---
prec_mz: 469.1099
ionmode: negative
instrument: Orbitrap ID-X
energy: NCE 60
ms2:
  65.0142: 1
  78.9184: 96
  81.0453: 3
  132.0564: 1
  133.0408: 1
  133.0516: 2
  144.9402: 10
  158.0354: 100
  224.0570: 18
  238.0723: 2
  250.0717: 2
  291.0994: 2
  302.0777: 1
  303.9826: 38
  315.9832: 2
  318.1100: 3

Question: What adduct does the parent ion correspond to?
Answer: [M-H]-
Question: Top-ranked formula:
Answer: C20H23BrN8O
Question: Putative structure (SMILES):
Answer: O=C(Nc1cccc(Nc2ncc(Br)c(NCCc3cnc[nH]3)n2)c1)N1CCCC1
